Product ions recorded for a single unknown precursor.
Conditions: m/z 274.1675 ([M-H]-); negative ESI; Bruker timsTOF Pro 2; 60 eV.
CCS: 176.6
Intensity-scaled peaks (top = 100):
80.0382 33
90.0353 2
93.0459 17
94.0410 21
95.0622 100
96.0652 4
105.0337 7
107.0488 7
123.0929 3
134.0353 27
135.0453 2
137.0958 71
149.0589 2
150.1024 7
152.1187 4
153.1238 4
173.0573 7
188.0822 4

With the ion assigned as [M-H]-, the free molecule has mass 274.1675 + 1.0073 = 275.1748.
Within 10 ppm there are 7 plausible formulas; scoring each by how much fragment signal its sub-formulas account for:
C14H21N5O +0.6 ppm, 97%
C11H22FN5O2 -3.5 ppm, 83%
C12H26N3O2P -5.4 ppm, 82%
C13H26ClN3O -6.0 ppm, 66%
Top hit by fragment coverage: C14H21N5O [+0.6 ppm, RDBE 7]
Fragment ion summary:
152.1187 C8H14N3-, loss of C6H6N2O
150.1024 C8H12N3-, loss of C6H8N2O
134.0353 C6H4N3O-, loss of C8H16N2
95.0622 C5H7N2-, loss of C9H13N3O
94.0410 C4H4N3-, loss of C10H16N2O
93.0459 C5H5N2-, loss of C9H15N3O
80.0382 C4H4N2-, loss of C10H16N3O
Suggested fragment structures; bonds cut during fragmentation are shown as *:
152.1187 *Nc1cc(CC(C)C)nn1C
150.1024 *Nc1cc(CC(C)C)nn1C
134.0353 *Cc1cc(NC(*)=O)n(C)n1
95.0622 *c1cnn(C)c1C
Hence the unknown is C(c1cc(NC(=O)c2cnn(C)c2C)n(C)n1)C(C)C, corresponding to C14H21N5O.
